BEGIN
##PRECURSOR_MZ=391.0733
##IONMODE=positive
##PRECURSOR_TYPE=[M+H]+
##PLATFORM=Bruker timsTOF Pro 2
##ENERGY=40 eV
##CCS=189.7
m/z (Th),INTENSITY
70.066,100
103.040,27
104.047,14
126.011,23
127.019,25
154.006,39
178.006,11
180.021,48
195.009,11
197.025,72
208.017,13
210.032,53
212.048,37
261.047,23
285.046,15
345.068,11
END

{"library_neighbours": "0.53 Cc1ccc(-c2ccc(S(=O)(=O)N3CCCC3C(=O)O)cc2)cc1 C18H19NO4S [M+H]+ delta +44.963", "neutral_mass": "390.0652", "formula": "C15H19ClN2O6S", "fragments": "212.048 C10H11ClNO2+; 210.032 C10H9ClNO2+; 180.021 C9H7ClNO+; 154.006 C7H5ClNO+; 70.066 C4H8N+", "smiles": "O=S(=O)(c1cc(NC(=O)C(C)(OC)C(=O)O)ccc1Cl)N1CCCC1"}
